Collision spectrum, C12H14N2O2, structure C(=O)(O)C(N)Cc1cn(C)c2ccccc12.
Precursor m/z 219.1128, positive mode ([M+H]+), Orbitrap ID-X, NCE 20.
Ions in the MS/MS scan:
over 30% at m/z 202.087.
5 to 30% at m/z 158.097,160.076.
up to 5% at m/z 173.108,184.076.
